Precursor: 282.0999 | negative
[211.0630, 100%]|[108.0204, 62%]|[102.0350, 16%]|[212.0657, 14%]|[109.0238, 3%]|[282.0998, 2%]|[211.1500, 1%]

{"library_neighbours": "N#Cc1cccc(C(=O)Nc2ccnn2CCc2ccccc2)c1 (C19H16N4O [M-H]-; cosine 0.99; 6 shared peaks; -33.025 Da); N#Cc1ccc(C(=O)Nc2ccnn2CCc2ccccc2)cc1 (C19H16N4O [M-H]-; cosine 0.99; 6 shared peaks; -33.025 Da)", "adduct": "[M-H]-", "neutral_mass": "283.1069", "candidate_formulas": "C14H13N5O2 (+0.9 ppm), C11H17ClF3N3 (+3.1 ppm), C11H19F2NO3S (+6.4 ppm), C10H19ClFN3O3 (-9.6 ppm); 21 CHNOPSFCl formulas within 10 ppm", "formula": "C14H13N5O2", "fragments": "211.0630 C11H7N4O-, 108.0204 C4H2N3O-, 102.0350 C7H4N-", "groups": "amide, nitrile, benzene ring, pyrazole", "smiles": "N#Cc1ccc(C(=O)Nc2ccn(CCC(N)=O)n2)cc1", "instrument": "Bruker timsTOF Pro 2", "collision_energy": "20/40/60 eV combined", "ccs": "168.3"}
